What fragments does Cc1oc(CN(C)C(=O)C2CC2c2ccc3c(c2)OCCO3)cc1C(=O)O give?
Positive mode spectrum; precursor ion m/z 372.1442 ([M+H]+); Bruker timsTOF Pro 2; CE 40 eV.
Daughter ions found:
203.0711 : 788 C12H11O3+
202.0632 : 80
185.0604 : 172 C12H9O2+
175.0760 : 547 C11H11O2+
164.0722 : 94 C9H10NO2+
139.0398 : 999 C7H7O3+
131.0497 : 123 C9H7O+
121.0293 : 336 C7H5O2+
